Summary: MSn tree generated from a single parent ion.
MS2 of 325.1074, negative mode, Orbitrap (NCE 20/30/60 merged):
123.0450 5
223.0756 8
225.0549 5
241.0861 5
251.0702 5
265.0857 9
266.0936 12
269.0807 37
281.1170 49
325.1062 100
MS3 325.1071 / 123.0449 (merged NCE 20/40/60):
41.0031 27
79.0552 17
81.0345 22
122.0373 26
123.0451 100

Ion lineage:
C19H17O5-, minus C12H10O3 gives C7H7O2-
1. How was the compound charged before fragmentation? [M-H]-
2. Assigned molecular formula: C19H18O5
3. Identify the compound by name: Unguinol
4. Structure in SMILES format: CC=C(C)c1cc(O)c(C)c2c1Oc1cc(O)cc(C)c1C(=O)O2
